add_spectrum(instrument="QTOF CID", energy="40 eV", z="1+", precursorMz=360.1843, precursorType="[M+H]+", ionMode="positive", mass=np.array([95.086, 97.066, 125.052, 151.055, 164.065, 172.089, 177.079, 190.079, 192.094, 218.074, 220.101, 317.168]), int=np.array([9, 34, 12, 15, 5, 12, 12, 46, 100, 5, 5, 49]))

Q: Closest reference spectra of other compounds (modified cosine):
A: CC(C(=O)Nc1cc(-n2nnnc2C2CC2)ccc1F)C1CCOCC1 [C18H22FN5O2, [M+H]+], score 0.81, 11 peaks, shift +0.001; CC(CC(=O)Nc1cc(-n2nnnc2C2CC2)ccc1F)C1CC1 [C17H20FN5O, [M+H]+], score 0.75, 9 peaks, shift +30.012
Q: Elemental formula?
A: C18H22FN5O2
Q: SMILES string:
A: O=C(CCC1CCCOC1)Nc1cc(-n2nnnc2C2CC2)ccc1F
